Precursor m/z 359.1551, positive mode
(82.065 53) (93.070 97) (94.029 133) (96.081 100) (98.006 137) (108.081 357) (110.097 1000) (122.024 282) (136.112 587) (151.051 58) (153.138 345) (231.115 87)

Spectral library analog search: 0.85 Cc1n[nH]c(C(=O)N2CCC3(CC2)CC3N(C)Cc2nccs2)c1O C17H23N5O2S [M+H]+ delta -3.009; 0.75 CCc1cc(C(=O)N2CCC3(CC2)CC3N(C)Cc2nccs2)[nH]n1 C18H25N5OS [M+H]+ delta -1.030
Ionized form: [M+H]+
Which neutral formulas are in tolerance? C13H26O11 (+0.9 ppm), C18H22N4O2S (+4.1 ppm), C14H26Cl2F2N4 (-6.8 ppm), C12H27N2O8P (-7.5 ppm); 73 CHNOPSFCl formulas within 10 ppm
Formula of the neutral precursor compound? C18H22N4O2S
Annotated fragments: 136.112 C9H14N+; 110.097 C7H12N+; 108.081 C7H10N+
Which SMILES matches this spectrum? CN(Cc1nccs1)C1CC12CCN(C(=O)c1ncccc1O)CC2
Instrument: Bruker timsTOF Pro 2
Energy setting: 40 eV
CCS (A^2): 178.3
